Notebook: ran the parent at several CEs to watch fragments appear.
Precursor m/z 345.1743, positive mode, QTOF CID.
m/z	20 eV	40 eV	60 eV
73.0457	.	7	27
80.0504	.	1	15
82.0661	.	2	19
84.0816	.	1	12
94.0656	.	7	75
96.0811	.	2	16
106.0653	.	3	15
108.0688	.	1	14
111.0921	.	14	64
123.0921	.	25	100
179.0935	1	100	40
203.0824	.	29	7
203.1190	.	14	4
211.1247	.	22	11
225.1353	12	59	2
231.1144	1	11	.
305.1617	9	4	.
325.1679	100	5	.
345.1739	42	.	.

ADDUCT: [M+H]+
FRAGMENTS: 325.1679 C15H22FN4O3+; 106.0653 C7H8N+; 96.0811 C6H10N+; 94.0656 C6H8N+; 84.0816 C5H10N+; 82.0661 C5H8N+; 73.0457 C4H6F+
FORMULA: C15H22F2N4O3
SMILES: CCOC(=O)c1nc(C2CCN(C(=O)CCC(C)(F)F)CC2)n[nH]1
